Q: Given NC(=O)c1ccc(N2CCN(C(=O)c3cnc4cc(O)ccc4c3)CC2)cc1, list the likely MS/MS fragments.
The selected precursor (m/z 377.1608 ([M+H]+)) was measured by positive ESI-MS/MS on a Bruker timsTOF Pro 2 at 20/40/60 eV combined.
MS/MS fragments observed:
+++ (30-100%): m/z 144.0450, 172.0399, 360.1349
++ (5-30%): m/z 174.0558, 189.1032, 241.0980, 377.1613
